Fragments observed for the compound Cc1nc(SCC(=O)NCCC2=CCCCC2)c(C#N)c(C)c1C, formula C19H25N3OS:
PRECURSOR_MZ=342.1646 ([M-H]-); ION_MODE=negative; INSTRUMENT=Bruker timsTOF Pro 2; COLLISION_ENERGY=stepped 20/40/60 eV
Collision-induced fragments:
**abundant** 161.072	176.040 [C9H8N2S-]	342.167 [C19H24N3OS-]
**less abundant** 217.046 [C11H9N2OS-]
**low abundance** 119.061	192.066
Ion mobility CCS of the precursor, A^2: 176.9
